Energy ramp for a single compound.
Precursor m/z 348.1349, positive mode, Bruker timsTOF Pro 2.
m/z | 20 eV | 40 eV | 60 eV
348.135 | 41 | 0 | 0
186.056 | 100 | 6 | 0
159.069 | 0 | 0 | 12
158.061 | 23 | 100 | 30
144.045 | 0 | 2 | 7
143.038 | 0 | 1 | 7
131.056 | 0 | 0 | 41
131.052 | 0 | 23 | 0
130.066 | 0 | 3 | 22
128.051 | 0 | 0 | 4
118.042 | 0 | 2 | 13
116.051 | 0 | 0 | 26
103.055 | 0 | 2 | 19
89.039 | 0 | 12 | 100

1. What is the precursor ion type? [M+H]+
2. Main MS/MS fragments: 159.069 C10H9NO+, 158.061 C10H8NO+, 130.066 C9H8N+, 116.051 C8H6N+, 103.055 C8H7+, 89.039 C7H5+
3. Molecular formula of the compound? C20H17N3O3
4. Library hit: 3-{3-[4-(methoxymethyl)phenyl]-1,2,4-oxadiazol-5-yl}-2-methyl-1,2-dihydroisoquinolin-1-one
5. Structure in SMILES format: COCc1ccc(-c2noc(-c3cc4ccccc4c(=O)n3C)n2)cc1
